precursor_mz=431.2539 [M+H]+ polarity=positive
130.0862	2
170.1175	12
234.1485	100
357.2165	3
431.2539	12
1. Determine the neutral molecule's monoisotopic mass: 430.2468
2. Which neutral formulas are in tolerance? C24H34N2O5 (-0.3 ppm), C21H35FN2O6 (-3.0 ppm), C22H39O6P (-4.2 ppm); 43 CHNOPSFCl formulas within 5 ppm
3. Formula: C24H34N2O5
4. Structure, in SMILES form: C(CC(NC(C)C(=O)N1C(C(=O)O)CC2CCCCC21)C(=O)OCC)c1ccccc1
5. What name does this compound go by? trandolapril
6. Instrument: Orbitrap ID-X
7. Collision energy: NCE 20%
